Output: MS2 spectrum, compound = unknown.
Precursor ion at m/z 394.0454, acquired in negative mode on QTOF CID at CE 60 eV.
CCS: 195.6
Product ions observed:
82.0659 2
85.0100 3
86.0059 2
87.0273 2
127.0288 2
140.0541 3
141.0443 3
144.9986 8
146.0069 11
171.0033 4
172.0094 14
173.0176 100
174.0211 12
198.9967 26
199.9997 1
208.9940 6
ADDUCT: [M-H]-
FORMULA: C17H18ClN3O2S2
SMILES: O=C(Nc1ccc(-c2ccc(Cl)s2)nc1)N1CCC2CCC(C1)S2=O
